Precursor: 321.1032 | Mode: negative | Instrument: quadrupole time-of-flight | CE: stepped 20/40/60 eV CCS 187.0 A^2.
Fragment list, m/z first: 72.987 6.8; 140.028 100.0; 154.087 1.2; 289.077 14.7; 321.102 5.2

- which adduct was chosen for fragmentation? [M-H]-
- MONOISOTOPIC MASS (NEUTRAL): 322.1100
- Any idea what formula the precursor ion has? C14H17N4O3S-
- Fragment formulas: 289.077 C13H13N4O2S-, 140.028 C5H6N3S-
- What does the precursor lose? CH4O (methanol) to 289.077
- Molecular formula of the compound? C14H18N4O3S
- RDBE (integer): 8
- What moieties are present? methoxy; urea; furan
- Compound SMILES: COCC(NC(=O)Nc1nnc(C2CC2)s1)c1ccc(C)o1
